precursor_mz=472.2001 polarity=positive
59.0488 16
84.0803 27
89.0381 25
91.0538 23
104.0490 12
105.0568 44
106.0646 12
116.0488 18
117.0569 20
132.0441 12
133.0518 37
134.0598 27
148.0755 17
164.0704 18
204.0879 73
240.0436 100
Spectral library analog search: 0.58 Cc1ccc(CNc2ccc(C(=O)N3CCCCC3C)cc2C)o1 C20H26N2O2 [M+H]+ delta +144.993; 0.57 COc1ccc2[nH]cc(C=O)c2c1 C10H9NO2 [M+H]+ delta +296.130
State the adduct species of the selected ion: [M+H]+
Candidate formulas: C23H32ClF2N3OS (+1.2 ppm), C21H31F2N5OS2 (-2.1 ppm), C23H29N5O4S (-2.6 ppm), C23H26F5N3O2 (-3.6 ppm), C22H27FN7O2P (-4.2 ppm); 104 CHNOPSFCl formulas within 5 ppm
What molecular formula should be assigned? C23H29N5O4S
Determine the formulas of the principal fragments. 240.0436 C9H10N3O3S+; 105.0568 C7H7N+; 84.0803 C5H10N+
Characteristic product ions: 91.0538 = benzyl/tropylium; 84.0803 = tetrahydropyridinium (piperidine type)
Give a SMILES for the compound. CCc1ccccc1NC(=O)C1CCCCN1S(=O)(=O)c1ccc2c(c1)nnn2CCOC
Assigned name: N-(2-ethylphenyl)-1-{[1-(2-methoxyethyl)-1H-1,2,3-benzotriazol-5-yl]sulfonyl}piperidine-2-carboxamide
Which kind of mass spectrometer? Orbitrap ID-X
CE: 60% (normalized)
